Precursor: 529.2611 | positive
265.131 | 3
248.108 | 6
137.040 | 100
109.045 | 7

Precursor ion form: [2M+H]+. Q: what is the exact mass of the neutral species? 264.1274. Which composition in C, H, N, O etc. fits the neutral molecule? C14H17FN2O2. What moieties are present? amide, benzene ring, pyrrolidine, aryl fluoride. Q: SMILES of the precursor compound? Cc1cc(F)cc(C(=O)N2CC(C)C(C(N)=O)C2)c1. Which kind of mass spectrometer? Bruker timsTOF Pro 2. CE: 60 eV. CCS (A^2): 226.6.
